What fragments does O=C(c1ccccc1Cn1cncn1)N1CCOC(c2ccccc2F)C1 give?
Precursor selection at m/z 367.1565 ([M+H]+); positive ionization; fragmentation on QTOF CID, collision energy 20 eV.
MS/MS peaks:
186.0665 (84), 298.1242 (100), 367.1569 (30)
CCS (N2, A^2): 186.1
